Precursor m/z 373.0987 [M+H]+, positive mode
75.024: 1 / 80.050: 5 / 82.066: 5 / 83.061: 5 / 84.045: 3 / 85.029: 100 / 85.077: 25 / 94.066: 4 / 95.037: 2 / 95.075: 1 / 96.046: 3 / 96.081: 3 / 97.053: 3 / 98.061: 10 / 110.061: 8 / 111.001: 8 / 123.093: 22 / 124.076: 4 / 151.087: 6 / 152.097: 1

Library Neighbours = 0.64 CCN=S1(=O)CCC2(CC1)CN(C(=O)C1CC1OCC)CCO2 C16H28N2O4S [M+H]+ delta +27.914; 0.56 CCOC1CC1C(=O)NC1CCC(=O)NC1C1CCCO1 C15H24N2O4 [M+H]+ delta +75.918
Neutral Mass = 372.0911
Formula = C16H21ClN2O4S
Precursor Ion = C16H22ClN2O4S+
Fragments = 151.087 C8H11N2O+; 123.093 C7H11N2+; 110.061 C6H8NO+; 98.061 C5H8NO+; 85.077 C4H9N2+; 85.029 C4H5O2+; 83.061 C4H7N2+; 80.050 C5H6N+
Groups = amide; sulfonamide; benzene ring; piperazine; aryl chloride
Smiles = CCOC1CC1C(=O)N1CCN(S(=O)(=O)c2ccccc2Cl)CC1
Name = 1-(2-chlorobenzenesulfonyl)-4-(2-ethoxycyclopropanecarbonyl)piperazine
Instrument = Bruker timsTOF Pro 2
Collision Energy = 60 eV
Ccs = 179.7
